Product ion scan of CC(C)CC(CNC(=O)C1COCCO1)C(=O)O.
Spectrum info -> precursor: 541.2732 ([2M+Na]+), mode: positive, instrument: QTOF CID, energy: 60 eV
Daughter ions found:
major [30-100%]: 282.132 [C12H21NNaO5+]. moderate [5-30%]: 157.101. minor [0-5%]: 221.080, 176.128 [C8H18NO3+].
CCS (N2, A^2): 223.4
